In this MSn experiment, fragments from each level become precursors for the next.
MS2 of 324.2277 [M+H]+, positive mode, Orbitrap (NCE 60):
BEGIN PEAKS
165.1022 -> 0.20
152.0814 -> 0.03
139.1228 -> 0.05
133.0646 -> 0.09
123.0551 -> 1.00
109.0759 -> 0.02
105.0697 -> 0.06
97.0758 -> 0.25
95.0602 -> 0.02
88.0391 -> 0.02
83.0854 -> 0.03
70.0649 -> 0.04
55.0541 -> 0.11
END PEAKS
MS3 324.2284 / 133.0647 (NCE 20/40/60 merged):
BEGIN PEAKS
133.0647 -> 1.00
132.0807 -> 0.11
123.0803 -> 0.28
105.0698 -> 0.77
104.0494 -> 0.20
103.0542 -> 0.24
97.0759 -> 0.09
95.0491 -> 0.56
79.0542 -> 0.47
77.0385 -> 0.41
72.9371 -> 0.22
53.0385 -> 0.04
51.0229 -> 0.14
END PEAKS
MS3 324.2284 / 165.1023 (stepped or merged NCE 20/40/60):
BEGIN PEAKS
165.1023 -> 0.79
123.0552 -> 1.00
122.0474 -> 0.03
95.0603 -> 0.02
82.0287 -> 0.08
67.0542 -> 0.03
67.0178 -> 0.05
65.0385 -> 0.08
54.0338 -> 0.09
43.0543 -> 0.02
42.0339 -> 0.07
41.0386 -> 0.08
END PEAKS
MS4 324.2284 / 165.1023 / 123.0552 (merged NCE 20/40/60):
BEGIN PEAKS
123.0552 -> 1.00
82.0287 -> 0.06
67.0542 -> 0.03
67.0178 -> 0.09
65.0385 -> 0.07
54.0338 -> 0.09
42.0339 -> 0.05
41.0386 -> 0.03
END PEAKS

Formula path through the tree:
C17H30N3O3+, minus C8H17NO2 gives C9H13N2O+, minus C3H6 gives C6H7N2O+
What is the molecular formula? C17H29N3O3
Enter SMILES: CCCn1nc(C)c(C(=O)NCC(CC)(CC)C(=O)OC)c1C
